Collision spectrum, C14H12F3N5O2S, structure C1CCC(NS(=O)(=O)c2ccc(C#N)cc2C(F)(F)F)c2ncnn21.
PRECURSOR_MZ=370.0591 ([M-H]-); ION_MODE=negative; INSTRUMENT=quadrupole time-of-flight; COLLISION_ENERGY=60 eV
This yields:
68.0264 (35, C2H2N3-), 110.0044 (5), 130.0101 (45, C8HFN-), 145.0203 (5), 150.0162 (100, C8H2F2N-), 170.0226 (77, C8H3F3N-), 183.0177 (11), 185.0335 (13)
